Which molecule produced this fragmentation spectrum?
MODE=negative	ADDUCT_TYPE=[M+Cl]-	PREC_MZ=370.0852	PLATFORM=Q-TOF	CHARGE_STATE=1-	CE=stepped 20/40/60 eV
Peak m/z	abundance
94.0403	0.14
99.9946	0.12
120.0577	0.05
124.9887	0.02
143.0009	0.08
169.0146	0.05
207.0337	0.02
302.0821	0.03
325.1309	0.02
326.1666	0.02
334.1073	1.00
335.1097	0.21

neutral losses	ClH (hydrogen chloride) to 334.1073
formula	C15H18ClN5O2
smiles	O=C(NCC1CC(OC)CN1c1ccncn1)c1cc(Cl)c[nH]1
